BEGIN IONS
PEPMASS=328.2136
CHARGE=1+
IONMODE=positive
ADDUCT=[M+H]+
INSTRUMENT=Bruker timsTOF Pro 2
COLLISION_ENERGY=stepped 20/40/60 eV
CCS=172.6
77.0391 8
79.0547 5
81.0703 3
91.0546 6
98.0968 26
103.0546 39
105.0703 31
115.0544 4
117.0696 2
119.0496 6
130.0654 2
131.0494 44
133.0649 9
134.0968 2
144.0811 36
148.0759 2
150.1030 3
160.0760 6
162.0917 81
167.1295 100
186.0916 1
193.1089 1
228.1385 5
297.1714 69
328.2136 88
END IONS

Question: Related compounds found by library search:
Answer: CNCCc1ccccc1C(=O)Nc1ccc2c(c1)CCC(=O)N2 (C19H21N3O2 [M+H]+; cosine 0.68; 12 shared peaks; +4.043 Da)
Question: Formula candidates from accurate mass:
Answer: C18H25N5O (+1.3 ppm), C18H33NS2 (+2.7 ppm), C16H30N3O2P (-3.8 ppm), C18H30FNOS (+9.5 ppm); 18 CHNOPSFCl formulas within 10 ppm
Question: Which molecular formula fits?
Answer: C18H25N5O
Question: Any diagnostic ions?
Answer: 91.0546 = benzyl/tropylium, 77.0391 = phenyl
Question: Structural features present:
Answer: amide; secondary amine; benzene ring; piperidine
Question: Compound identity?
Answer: methyl[2-(2-{3-[(1H-1,2,4-triazol-1-yl)methyl]piperidine-1-carbonyl}phenyl)ethyl]amine
Question: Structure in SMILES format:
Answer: CNCCc1ccccc1C(=O)N1CCCC(Cn2cncn2)C1
